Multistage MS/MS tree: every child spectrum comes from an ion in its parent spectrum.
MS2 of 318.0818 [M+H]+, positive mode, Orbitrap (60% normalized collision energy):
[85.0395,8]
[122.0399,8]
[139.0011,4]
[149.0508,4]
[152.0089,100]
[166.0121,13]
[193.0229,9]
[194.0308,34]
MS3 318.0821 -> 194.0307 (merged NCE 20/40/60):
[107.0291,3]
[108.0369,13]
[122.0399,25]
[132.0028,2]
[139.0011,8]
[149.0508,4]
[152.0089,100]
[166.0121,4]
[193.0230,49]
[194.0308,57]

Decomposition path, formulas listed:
C14H13FN5OS+ -(C5H6N3O)-> C9H7FN2S+
FORMULA	C14H12FN5OS
NAME	N-[4-(4-Fluoro-phenyl)-3H-thiazol-2-ylidene]-N'-[1-(4-methyl-furazan-3-yl)-ethylidene]-hydrazine
SMILES	C(C)(=NNc1nc(-c2ccc(F)cc2)cs1)c1nonc1C
